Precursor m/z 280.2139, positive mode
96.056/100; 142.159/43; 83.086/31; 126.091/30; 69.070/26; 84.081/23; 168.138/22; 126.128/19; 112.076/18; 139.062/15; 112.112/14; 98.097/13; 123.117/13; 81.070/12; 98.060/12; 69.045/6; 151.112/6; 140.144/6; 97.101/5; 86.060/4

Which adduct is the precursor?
[M+H]+
MolecularFormula:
C14H25N5O
Which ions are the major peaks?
168.138 C10H18NO+; 142.159 C9H20N+; 126.128 C8H16N+; 126.091 C7H12NO+; 96.056 C4H6N3+; 84.081 C5H10N+; 83.086 C6H11+; 69.070 C5H9+
Tentative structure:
CC(C)C1CCCN(C(=O)NCc2ncn(C)n2)CC1
What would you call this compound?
N-[(1-methyl-1H-1,2,4-triazol-3-yl)methyl]-4-(propan-2-yl)azepane-1-carboxamide
Which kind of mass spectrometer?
Bruker timsTOF Pro 2
Which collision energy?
40 eV
Collision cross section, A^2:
169.9
